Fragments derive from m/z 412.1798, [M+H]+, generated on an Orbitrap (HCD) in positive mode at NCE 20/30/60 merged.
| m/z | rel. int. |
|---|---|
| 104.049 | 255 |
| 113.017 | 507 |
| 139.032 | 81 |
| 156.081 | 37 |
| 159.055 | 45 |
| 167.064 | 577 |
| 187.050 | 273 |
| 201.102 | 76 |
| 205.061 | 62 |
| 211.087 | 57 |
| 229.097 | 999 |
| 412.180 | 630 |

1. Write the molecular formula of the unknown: C21H25N5O2S
2. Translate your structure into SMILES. CCCOc1cn(-c2ccccc2)nc1C(=O)NC1CCN(c2nccs2)CC1
